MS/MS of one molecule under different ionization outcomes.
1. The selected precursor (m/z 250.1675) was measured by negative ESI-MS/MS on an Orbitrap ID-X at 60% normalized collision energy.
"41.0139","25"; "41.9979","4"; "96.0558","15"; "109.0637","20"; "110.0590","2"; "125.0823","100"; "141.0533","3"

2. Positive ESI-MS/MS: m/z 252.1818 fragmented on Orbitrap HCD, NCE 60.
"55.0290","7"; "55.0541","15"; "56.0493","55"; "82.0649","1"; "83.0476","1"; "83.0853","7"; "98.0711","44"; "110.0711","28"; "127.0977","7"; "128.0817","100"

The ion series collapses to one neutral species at 251.1748 from 250.1675 as [M-H]-; 251.1745 from 252.1818 as [M+H]+.
FORMULA: C12H21N5O
FRAGMENTS: from the [M+H]+ precursor, 127.0977 C5H11N4+; 110.0711 C5H8N3+; 98.0711 C4H8N3+; 56.0493 C3H6N+; 55.0541 C4H7+
SMILES: CCc1n[nH]c(CNC(=O)NC2(C)CCCC2)n1
